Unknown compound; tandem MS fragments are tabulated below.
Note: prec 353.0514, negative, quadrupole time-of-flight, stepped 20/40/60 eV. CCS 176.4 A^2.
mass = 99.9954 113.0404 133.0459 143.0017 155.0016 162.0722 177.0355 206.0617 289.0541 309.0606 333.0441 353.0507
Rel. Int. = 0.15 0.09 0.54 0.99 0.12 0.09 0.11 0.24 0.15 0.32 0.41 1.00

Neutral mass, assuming [M-H]-: 353.0514 + 1.0073 = 354.0587 Da.
Taking C16H13ClF2N2O3 from the 146 candidates at 10 ppm (+1.1 ppm error, RDBE 10).
Reading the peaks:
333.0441 C16H11ClFN2O3-, loss of hydrogen fluoride (FH)
309.0606 C15H12ClF2N2O-, loss of carbon dioxide (CO2)
289.0541 C15H11ClFN2O-, loss of CHFO2
177.0355 C10H6FO2-, loss of C6H6ClFN2O
162.0722 C10H9FN-, loss of C6H3ClFNO3
155.0016 C6H4ClN2O-, loss of C10H8F2O2
143.0017 C5H4ClN2O-, loss of C11H8F2O2
133.0459 C9H6F-, loss of C7H6ClFN2O3
99.9954 C4H3ClN-, loss of C12H9F2NO3
Substructure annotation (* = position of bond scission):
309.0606 *C1CN(C(=O)c2cc(Cl)c[nH]2)CC1c1ccc(F)cc1F
143.0017 *N(*)C(=O)c1cc(Cl)c[nH]1
99.9954 *c1cc(Cl)c[nH]1
It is (3R,4S)-1-(4-chloro-1H-pyrrole-2-carbonyl)-4-(2,4-difluorophenyl)pyrrolidine-3-carboxylic acid, C16H13ClF2N2O3; SMILES string O=C(O)C1CN(C(=O)c2cc(Cl)c[nH]2)CC1c1ccc(F)cc1F.
